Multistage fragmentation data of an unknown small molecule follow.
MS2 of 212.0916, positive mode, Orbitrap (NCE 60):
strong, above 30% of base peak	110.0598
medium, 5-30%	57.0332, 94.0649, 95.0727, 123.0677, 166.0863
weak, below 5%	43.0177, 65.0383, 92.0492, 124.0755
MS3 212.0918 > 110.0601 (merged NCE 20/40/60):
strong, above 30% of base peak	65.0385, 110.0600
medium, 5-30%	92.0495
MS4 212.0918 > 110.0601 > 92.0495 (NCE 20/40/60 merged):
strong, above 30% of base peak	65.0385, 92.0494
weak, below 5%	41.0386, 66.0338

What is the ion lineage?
C10H14NO4+ -(C4H6O3)-> C6H8NO+ -(H2O)-> C6H6N+
Q: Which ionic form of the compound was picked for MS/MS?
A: [M+H]+
Q: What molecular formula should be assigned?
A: C10H13NO4
Q: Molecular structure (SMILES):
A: Cc1ccn(CC(C)(O)C(=O)O)c(=O)c1
